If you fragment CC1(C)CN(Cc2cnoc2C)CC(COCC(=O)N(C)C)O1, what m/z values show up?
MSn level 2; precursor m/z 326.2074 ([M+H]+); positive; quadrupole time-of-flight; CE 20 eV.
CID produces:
86.061 23 C4H8NO+
96.045 35 C5H6NO+
104.071 30 C4H10NO2+
110.097 41 C7H12N+
126.092 38 C7H12NO+
128.108 34 C7H14NO+
186.113 26 C9H16NO3+
213.160 23 C11H21N2O2+
229.155 25 C11H21N2O3+
230.163 87
231.171 647 C11H23N2O3+
326.208 999 C16H28N3O4+
